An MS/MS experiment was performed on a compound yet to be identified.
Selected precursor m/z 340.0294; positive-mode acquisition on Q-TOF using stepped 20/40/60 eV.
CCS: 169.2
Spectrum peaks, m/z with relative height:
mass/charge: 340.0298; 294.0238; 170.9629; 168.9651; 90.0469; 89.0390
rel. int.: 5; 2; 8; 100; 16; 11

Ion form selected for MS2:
[M+H]+
Monoisotopic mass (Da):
339.0219
Formula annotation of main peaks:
168.9651 C7H6Br+; 90.0469 C7H6+; 89.0390 C7H5+
What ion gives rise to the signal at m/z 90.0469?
C7H6+
Give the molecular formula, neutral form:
C13H14BrN3O3
Key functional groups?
carboxylic acid; tertiary amine; benzene ring; aryl bromide
What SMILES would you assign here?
c1cc(Br)cc(CN(CC(=O)O)Cc2nonc2C)c1
